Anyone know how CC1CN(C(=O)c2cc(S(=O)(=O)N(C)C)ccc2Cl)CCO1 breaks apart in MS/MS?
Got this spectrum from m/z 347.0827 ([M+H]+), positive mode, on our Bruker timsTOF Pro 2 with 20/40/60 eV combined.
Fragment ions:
mass	I(rel)
110.9999	0.23
138.9950	0.74
154.9899	0.22
202.9571	0.44
245.9993	1.00
347.0829	0.64
